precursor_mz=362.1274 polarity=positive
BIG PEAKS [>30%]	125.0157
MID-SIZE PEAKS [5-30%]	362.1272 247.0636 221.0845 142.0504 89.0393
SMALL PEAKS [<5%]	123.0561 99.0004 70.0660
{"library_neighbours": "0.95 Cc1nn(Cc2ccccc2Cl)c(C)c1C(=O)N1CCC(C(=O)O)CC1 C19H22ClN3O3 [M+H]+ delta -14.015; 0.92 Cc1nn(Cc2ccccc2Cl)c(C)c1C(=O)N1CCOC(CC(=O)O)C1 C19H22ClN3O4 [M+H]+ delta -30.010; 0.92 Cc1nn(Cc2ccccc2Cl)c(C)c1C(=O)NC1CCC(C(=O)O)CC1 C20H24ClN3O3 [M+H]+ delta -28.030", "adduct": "[M+H]+", "neutral_mass": "361.1193", "formula": "C18H20ClN3O3", "precursor_ion": "C18H21ClN3O3+", "diagnostic_ions": "125.0157 = chlorobenzyl", "smiles": "Cc1nn(Cc2ccc(Cl)cc2)c(C)c1C(=O)N1CCC(C(=O)O)C1", "instrument": "Bruker timsTOF Pro 2", "collision_energy": "20/40/60 eV combined", "ccs": "188.7"}
